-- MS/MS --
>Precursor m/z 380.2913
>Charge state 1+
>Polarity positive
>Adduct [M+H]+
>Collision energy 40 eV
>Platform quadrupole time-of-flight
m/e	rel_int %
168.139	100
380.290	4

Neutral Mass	379.2835
Candidate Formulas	C21H37N3O3 (+1.4 ppm), C20H42ClNO3 (-3.4 ppm), C15H38N7O2P (+4.1 ppm), C21H37F4N (-5.8 ppm), C19H36F3N3O (+7.8 ppm); 19 CHNOPSFCl formulas within 10 ppm
Formula	C21H37N3O3
Precursor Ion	C21H38N3O3+
Fragments	168.139 C10H18NO+
Smiles	CC(C)N(C)C(=O)C1CCN(C(=O)CN2CCC3(CCOCC3)CC2)CC1
Name	N-methyl-1-(2-{3-oxa-9-azaspiro[5.5]undecan-9-yl}acetyl)-N-(propan-2-yl)piperidine-4-carboxamide
